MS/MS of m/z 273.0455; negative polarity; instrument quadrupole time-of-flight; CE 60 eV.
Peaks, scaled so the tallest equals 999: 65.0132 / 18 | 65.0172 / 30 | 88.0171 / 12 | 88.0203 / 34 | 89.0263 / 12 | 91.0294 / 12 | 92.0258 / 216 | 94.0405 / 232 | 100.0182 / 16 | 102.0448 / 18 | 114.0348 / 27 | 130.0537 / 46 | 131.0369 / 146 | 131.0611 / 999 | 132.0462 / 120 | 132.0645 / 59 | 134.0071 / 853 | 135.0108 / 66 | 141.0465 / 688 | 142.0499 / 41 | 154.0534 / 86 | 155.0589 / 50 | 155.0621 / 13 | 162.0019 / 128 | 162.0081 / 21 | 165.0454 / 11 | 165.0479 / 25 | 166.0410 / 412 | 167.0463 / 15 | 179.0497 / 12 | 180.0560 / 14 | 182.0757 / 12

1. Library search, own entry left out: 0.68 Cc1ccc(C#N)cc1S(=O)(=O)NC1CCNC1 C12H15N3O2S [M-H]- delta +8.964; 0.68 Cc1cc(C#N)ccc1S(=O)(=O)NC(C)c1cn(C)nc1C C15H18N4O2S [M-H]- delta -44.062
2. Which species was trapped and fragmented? [M-H]-
3. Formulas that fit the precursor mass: C12H10N4O2S (+1.2 ppm), C8H13ClF2N2O4 (-1.5 ppm), C7H5F3N8O (-3.9 ppm), C8H10N4O7 (-7.9 ppm); 44 CHNOPSFCl formulas within 10 ppm
4. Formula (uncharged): C12H10N4O2S
5. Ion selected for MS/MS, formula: C12H9N4O2S-
6. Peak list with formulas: 134.0071 C7H4NS-; 94.0405 C4H4N3-; 92.0258 C4H2N3-
7. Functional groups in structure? nitrile; sulfonamide; benzene ring
8. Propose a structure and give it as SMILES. Cc1cc(C#N)ccc1S(=O)(=O)Nc1cnccn1
9. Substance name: 4-cyano-2-methyl-N-(pyrazin-2-yl)benzene-1-sulfonamide
